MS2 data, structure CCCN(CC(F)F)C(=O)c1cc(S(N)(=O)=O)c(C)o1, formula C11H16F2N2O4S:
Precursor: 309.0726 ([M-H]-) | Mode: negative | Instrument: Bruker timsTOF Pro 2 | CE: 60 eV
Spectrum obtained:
- S (over 30%): 61.9715, 63.9632, 79.9822
- M (5 to 30%): 77.9659, 105.0222, 107.0141, 147.0327
- W (up to 5%): 91.0194, 109.0087, 118.0298, 148.0754, 151.0067
CCS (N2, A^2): 171.4
